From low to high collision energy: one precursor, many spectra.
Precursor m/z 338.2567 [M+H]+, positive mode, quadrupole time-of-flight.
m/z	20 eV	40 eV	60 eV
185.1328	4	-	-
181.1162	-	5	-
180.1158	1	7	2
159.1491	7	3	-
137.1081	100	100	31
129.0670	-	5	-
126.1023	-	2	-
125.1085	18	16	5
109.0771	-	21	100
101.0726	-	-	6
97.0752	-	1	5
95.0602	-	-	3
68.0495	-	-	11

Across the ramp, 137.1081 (C8H13N2+) is the base peak at the low end and 109.0771 (C6H9N2+) at the high end.
Interpreted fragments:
137.1081 C8H13N2+, 125.1085 C7H13N2+, 109.0771 C6H9N2+, 68.0495 C4H6N+
What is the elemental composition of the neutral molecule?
C17H31N5O2
Predicted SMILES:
n1c(C)c(CNC(=O)N(CC)CC(=O)NC(C)(C)C)c(C)n1CC
